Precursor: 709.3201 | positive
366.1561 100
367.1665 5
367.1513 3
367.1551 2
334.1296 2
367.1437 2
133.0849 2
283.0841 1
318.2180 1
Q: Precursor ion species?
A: [2M+Na]+
Q: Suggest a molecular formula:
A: C17H21N5O3
Q: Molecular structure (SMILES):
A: Cc1c(C(=O)NCc2cccc3c2OCO3)nnn1C1CCNCC1
Q: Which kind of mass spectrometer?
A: Bruker timsTOF Pro 2
Q: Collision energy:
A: 40 eV
Q: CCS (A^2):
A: 273.2
